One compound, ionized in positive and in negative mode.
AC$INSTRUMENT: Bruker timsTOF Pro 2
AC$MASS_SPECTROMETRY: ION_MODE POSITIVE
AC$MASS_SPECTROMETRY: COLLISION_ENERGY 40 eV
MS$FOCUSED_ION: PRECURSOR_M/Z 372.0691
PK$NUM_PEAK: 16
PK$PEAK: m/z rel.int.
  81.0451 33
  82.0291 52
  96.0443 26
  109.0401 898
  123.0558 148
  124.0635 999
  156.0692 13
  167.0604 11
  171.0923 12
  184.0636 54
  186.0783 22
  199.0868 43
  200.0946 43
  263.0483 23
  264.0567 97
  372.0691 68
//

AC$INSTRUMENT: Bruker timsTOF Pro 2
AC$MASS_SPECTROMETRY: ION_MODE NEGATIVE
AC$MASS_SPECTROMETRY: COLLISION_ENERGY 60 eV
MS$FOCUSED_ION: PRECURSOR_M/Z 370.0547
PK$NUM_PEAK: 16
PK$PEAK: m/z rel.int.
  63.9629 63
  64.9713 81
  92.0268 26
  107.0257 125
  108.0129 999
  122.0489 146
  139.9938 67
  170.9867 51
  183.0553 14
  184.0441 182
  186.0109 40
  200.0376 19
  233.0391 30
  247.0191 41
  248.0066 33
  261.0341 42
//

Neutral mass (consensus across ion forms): 371.0618 from 372.0691 as [M+H]+, 371.0620 from 370.0547 as [M-H]-
Q: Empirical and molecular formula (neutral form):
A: C14H17N3O5S2
Q: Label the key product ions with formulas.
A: from the [M-H]- precursor, 184.0441 C8H10NO2S-; 122.0489 C6H6N2O-; 108.0129 C2H6NO2S-; 107.0257 C5H3N2O-; 64.9713 HO2S-
Q: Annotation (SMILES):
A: COc1ccc(NS(=O)(=O)c2cccc(S(=O)(=O)N(C)C)c2)cn1
Q: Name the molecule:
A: N3-(6-methoxypyridin-3-yl)-N1,N1-dimethylbenzene-1,3-disulfonamide
